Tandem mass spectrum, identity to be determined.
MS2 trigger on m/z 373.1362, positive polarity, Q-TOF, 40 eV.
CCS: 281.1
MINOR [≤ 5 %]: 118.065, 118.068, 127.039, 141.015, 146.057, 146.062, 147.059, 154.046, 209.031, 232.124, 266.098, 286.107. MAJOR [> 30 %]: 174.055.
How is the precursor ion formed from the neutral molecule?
[M+H]+
Neutral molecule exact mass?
372.1285
What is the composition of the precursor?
C20H19F2N2O3+
Which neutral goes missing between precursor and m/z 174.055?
C10H11F2NO
Composition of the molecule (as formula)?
C20H18F2N2O3
Count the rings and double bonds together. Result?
12
Candidate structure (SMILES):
O=C1CCc2cc(C(=O)N3CCOC(c4ccc(F)cc4F)C3)ccc2N1
